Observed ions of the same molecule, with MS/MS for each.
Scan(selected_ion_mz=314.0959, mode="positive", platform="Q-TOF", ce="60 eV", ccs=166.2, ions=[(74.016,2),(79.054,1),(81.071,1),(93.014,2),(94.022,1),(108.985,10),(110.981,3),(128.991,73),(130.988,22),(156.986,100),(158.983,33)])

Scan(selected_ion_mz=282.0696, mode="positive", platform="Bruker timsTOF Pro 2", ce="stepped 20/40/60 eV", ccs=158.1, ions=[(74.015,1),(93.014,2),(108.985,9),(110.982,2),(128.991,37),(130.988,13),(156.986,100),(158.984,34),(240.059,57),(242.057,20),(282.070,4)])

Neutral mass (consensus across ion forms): 313.0886 from 314.0959 as [M+H]+, 313.0885 from 282.0696 as [M+H-CH3OH]+
Question: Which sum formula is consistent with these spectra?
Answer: C15H17ClFNO3
Question: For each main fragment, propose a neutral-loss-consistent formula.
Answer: from the [M+H-CH3OH]+ precursor, 240.059 C12H12ClFNO+; 156.986 C7H3ClFO+; 128.991 C6H3ClF+
Question: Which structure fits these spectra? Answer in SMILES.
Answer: Clc1ccc(F)c(C(=O)N2CCCCC2CC(=O)OC)c1
